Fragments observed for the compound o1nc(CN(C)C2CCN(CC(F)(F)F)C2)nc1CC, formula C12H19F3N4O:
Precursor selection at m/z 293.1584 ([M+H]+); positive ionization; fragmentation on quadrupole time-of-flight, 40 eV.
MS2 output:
|peak|m/z|Abundance|
|:-:|:-:|:-:|
|1|80.050|5.8|
|2|84.081|3.8|
|3|110.022|7.6|
|4|130.047|5.7|
|5|150.053|100.0|
|6|152.069|10.3|
|7|167.080|2.1|
CCS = 160.2
